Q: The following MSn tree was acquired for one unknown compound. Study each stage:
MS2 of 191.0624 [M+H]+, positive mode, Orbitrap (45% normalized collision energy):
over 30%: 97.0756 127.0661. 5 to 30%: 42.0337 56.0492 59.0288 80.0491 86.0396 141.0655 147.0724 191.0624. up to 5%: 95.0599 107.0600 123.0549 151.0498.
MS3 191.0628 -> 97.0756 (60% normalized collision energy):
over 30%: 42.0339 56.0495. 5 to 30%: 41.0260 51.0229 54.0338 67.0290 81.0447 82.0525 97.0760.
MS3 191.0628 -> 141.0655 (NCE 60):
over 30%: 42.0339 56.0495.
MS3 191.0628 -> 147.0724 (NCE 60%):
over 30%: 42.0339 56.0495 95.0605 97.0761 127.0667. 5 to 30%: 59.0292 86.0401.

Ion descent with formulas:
C7H9F2N2O2+ -(C2F2O2)-> C5H9N2+
C7H9F2N2O2+ -(CF2)-> C6H9N2O2+
C7H9F2N2O2+ -(CO2)-> C6H9F2N2+
- Proposed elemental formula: C7H8F2N2O2
- Identify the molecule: 5-(difluoromethyl)-1,3-dimethyl-1H-pyrazole-4-carboxylic acid
- Annotation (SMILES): Cc1nn(C)c(C(F)F)c1C(=O)O
